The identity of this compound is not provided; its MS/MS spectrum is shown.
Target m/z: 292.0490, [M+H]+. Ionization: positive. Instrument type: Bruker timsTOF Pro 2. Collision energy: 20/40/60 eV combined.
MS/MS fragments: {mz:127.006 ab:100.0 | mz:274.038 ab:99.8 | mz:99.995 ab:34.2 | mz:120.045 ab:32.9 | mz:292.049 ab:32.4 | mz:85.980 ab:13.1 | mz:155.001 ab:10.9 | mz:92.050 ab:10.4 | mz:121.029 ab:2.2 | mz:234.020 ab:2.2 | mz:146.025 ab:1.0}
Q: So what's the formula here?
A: C13H10ClN3O3
Q: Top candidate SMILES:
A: Cc1ncc(Cl)c(C(=O)Nc2cccc(C(=O)O)c2)n1
